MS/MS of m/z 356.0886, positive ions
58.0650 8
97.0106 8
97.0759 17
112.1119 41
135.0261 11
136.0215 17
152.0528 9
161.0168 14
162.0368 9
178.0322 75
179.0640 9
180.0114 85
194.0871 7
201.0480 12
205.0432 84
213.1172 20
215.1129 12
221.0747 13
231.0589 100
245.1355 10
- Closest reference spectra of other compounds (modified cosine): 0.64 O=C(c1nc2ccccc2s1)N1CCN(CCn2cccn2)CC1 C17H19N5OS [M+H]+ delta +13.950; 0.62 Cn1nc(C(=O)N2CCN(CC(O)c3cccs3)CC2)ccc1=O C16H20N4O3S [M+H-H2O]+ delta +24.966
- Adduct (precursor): [M+H-H2O]+
- Possible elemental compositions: C18H19N3O2S2 (+0.1 ppm), C10H21ClN5O6P (+0.2 ppm), C16H13F2N7S (-0.6 ppm), C11H16F4N5O3P (-2.1 ppm), C19H20NO3PS (+4.7 ppm); 62 CHNOPSFCl formulas within 5 ppm
- Proposed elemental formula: C18H19N3O2S2
- Peak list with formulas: 231.0589 C12H11N2OS+; 205.0432 C10H9N2OS+; 178.0322 C9H8NOS+
- Molecular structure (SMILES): O=C(c1nc2ccccc2s1)N1CCN(CC(O)c2cccs2)CC1
- Which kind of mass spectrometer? Orbitrap ID-X
- Collision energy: NCE 45
